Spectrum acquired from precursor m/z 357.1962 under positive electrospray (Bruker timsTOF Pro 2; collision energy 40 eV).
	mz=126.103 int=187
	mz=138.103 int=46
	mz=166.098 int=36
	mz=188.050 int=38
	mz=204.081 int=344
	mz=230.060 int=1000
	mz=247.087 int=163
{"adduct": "[M+H]+", "neutral_mass": "356.1882", "formula": "C16H28N4O3S", "rdbe": "5", "smiles": "O=C(CS(=O)(=O)c1nnc(C(C)C)n1C)NC1CCCCCCC1"}
